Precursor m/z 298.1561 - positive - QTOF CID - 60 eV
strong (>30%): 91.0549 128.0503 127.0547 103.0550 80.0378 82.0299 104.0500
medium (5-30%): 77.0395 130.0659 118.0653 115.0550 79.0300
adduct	[M+H]+
formula	C17H19N3O2
precursor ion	C17H20N3O2+
fragments	128.0503 C9H6N+, 127.0547 C10H7+, 91.0549 C7H7+
diagnostic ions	91.0549 = benzyl/tropylium, 77.0395 = phenyl
smiles	CC1(C)COC(c2ccccc2)CN1C(=O)c1cncnc1
